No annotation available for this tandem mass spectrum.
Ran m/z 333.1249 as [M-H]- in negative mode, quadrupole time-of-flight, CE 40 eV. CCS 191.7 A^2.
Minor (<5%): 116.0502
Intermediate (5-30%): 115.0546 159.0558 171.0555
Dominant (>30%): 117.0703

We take [M-H]-, so the intact neutral weighs 333.1249 + 1.0073 = 334.1322 Da.
We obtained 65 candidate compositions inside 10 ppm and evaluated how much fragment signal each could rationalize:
C13H18N8OS -0.8 ppm, 100%
C20H18N2O3 +1.3 ppm, 100%
C17H19FN2O4 -2.1 ppm, 100%
Result: C20H18N2O3 (+1.3 ppm, RDBE 13). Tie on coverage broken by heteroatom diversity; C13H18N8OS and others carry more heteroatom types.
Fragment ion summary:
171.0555 C10H7N2O-, loss of C10H10O2
159.0558 C9H7N2O-, loss of C11H10O2
117.0703 C9H9-, loss of C11H8N2O3
115.0546 C9H7-, loss of C11H10N2O3
Putative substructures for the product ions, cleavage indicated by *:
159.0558 *N(*)C(=O)c1cccc(CC#N)c1
Candidate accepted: N#CCc1cccc(C(=O)N2CC(C(=O)O)C(c3ccccc3)C2)c1, C20H18N2O3.
